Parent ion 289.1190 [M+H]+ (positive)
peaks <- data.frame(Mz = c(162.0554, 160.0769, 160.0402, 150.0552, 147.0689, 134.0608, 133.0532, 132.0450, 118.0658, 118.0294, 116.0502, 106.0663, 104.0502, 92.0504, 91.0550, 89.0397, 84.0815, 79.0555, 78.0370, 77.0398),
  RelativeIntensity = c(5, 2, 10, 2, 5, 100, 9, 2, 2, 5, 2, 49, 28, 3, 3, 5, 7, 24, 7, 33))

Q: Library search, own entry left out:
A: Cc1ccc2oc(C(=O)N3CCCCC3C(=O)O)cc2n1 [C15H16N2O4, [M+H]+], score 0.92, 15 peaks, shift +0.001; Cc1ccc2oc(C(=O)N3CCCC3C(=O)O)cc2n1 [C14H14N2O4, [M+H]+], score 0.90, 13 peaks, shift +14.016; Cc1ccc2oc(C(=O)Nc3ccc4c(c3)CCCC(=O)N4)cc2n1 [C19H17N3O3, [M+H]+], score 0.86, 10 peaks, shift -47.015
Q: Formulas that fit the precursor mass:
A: C15H16N2O4 (+2.5 ppm), C18H15F3 (-3.0 ppm), C14H21ClO4 (-3.9 ppm); 37 CHNOPSFCl formulas within 10 ppm
Q: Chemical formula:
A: C15H16N2O4
Q: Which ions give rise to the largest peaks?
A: 134.0608 C8H8NO+; 106.0663 C7H8N+; 77.0398 C6H5+
Q: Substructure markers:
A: 84.0815 = tetrahydropyridinium (piperidine type)
Q: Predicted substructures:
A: carboxylic acid, amide, pyridine, piperidine, furan
Q: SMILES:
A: Cc1ccc2oc(C(=O)N3CCCC(C(=O)O)C3)cc2n1
Q: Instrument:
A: Bruker timsTOF Pro 2
Q: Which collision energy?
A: 60 eV
Q: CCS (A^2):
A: 168.2
